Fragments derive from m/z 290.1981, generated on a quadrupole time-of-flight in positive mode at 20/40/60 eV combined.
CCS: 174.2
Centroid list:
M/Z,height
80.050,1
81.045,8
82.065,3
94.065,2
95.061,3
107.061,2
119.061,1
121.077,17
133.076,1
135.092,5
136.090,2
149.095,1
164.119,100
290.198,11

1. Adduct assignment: [M+H]+
2. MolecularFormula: C15H23N5O
3. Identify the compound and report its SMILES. CC(C)(C)c1nnc(CN2CCCC(c3ccn[nH]3)C2)o1
